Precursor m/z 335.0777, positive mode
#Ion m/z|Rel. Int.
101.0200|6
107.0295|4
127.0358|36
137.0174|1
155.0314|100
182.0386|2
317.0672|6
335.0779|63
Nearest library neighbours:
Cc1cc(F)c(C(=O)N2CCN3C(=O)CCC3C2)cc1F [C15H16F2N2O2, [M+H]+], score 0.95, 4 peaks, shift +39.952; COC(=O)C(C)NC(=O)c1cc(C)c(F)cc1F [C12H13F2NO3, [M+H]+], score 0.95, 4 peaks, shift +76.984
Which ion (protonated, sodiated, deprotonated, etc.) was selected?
[M+H]+
Formula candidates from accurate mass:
C15H12F2N4OS (+1.3 ppm), C8H19ClN4O6S (-2.9 ppm), C13H14F3N2O3P (+3.0 ppm), C10H15FN6O2S2 (+6.7 ppm); 100 CHNOPSFCl formulas within 10 ppm
What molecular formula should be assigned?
C15H12F2N4OS
Which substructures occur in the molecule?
amide; benzene ring; pyrazole; thiazole; aryl fluoride
Please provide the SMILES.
Cc1cc(F)c(C(=O)Nc2nc(-c3cnn(C)c3)cs2)cc1F
MS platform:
Bruker timsTOF Pro 2
CE:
20/40/60 eV combined
CCS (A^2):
175.0
